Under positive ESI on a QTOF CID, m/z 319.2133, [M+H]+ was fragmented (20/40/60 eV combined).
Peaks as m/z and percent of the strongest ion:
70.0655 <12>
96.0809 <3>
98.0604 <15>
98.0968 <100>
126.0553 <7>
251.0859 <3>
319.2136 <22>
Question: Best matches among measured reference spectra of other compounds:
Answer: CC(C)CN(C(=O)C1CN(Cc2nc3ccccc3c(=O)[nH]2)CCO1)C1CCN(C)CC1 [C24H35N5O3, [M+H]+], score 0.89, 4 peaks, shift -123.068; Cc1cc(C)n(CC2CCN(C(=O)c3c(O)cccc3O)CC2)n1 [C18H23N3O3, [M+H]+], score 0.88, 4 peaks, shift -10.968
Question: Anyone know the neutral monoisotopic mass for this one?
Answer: 318.2056
Question: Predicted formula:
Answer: C17H26N4O2
Question: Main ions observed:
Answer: 98.0968 C6H12N+; 98.0604 C5H8NO+; 70.0655 C4H8N+
Question: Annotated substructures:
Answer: amide, tertiary amine, piperidine, piperazine
Question: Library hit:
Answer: 1-(4-cyclopropyl-1,3-oxazole-5-carbonyl)-4-(1-methylpiperidin-3-yl)piperazine
Question: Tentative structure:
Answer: CN1CCCC(N2CCN(C(=O)c3ocnc3C3CC3)CC2)C1
